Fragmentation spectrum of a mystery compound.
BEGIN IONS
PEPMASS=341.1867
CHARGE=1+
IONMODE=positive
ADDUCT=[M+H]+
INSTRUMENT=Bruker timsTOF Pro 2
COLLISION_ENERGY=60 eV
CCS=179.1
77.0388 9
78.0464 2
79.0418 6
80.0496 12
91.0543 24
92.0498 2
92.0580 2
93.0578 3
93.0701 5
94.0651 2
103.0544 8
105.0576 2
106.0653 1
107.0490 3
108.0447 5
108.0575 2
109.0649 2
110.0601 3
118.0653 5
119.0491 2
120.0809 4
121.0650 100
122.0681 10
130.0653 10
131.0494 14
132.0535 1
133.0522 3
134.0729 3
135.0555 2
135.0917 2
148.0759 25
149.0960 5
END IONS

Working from [M+H]+: M = 341.1867 - 1.0073 = 340.1794 Da.
Mass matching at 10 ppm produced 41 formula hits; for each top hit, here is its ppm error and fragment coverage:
C17H25FN2O4 -1.2 ppm, 96%
C20H24N2O3 +2.1 ppm, 96%
C14H25N6O2P +5.2 ppm, 96%
C13H21FN8O2 +6.7 ppm, 96%
Rather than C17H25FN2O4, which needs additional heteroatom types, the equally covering C20H24N2O3 is selected (+2.1 ppm, RDBE 10).
Peak-by-peak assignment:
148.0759 C9H10NO+, loss of C11H15NO2
131.0494 C9H7O+, loss of C11H18N2O2
121.0650 C8H9O+, loss of C12H16N2O2
91.0543 C7H7+, loss of C13H18N2O3; benzyl/tropylium
80.0496 C5H6N+, loss of C15H19NO3
Here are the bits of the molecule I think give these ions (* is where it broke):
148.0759 *C1CCOC1c1cccnc1
121.0650 *C(*)c1ccc(OC)cc1
80.0496 *c1cccnc1
In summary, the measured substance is CCC(C(=O)NC1CCOC1c1cccnc1)c1ccc(OC)cc1, of composition C20H24N2O3.
